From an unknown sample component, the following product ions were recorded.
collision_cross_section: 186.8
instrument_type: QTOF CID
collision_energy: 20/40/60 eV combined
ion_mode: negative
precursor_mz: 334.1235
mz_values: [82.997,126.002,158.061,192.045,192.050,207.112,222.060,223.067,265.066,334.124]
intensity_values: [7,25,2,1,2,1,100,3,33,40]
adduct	[M-H]-
formula	C16H21N3O3S
smiles	CC(C)c1noc(C(NC(=O)c2ccsc2)C2CCOCC2)n1
